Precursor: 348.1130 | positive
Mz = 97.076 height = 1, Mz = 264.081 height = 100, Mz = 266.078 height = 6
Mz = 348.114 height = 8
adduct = [M+H]+
neutral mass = 347.1052
formula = C15H17N5O3S
smiles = Cc1nc(CN2CCN(S(=O)(=O)c3ccc(C#N)cc3)CC2)no1
instrument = Bruker timsTOF Pro 2
collision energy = 20 eV
ccs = 185.0
